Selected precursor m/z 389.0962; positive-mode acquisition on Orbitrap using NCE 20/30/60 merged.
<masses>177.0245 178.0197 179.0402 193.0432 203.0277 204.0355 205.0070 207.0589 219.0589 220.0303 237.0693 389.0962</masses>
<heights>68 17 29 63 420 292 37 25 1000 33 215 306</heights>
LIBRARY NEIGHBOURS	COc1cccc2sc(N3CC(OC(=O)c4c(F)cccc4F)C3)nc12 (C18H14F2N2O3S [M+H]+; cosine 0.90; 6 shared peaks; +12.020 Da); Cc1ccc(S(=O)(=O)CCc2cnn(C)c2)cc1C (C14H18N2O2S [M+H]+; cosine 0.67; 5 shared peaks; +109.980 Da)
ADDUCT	[M+H]+
NEUTRAL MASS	388.0893
FORMULA	C19H17FN2O4S
FRAGMENTS	219.0589 C11H11N2OS+, 204.0355 C10H8N2OS+, 203.0277 C10H7N2OS+
SMILES	COc1cccc2sc(N3CC(OC(=O)COc4ccc(F)cc4)C3)nc12
